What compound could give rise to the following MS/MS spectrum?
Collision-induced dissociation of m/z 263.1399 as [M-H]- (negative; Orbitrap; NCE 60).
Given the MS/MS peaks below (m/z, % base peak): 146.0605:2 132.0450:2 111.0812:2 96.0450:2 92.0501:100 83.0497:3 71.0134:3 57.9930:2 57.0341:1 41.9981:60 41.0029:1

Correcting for [M-H]-, the parent compound comes out at 263.1399 + 1.0073 = 264.1472 Da.
Candidates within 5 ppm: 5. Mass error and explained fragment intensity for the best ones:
C14H20N2O3 -0.8 ppm, 100%
C8H21N6O2P +3.1 ppm, 99%
C7H20N8OS -3.4 ppm, 95%
Tied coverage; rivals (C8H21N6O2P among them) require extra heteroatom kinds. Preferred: C14H20N2O3, -0.8 ppm, RDBE 6.
The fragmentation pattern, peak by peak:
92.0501 C6H6N-, loss of C8H13NO3
71.0134 C3H3O2-, loss of C11H16N2O
41.9981 CNO-, loss of C13H19NO2; cyanate
Origin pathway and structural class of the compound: Amino acids and Peptides; Small peptides; Dipeptides
Hit: Vorinostat, C14H20N2O3, O=C(CCCCCCC(=O)Nc1ccccc1)NO
